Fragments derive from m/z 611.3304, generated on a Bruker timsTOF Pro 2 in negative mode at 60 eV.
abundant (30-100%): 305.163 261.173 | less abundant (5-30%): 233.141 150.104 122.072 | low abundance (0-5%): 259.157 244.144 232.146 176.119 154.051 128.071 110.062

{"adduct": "[2M-H]-", "neutral_mass": "306.1692", "formula": "C15H22N4O3", "groups": "carboxylic acid; amide; secondary amine; piperidine; pyrazole", "name": "5-[(5-cyclopropyl-1-ethyl-1H-pyrazol-3-yl)carbamoyl]piperidine-2-carboxylic acid", "smiles": "CCn1nc(NC(=O)C2CCC(C(=O)O)NC2)cc1C1CC1"}
